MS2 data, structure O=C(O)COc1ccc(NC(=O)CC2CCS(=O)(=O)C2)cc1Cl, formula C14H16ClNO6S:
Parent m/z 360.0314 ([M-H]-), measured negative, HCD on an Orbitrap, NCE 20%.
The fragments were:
- +++, above 30% of base peak: 302.0251
- ++, 5-30%: 301.0172	316.0408	360.0307
- +, below 5%: 280.0641	324.0541
